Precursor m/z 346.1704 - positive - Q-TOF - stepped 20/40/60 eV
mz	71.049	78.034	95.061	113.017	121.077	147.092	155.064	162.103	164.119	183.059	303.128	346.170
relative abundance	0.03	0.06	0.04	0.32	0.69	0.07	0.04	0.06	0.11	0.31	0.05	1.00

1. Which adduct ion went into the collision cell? [M+H]+
2. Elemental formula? C17H23N5OS
3. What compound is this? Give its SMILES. CC(C)C(=O)Nc1nc(CN2CCN(c3ccccn3)CC2)cs1
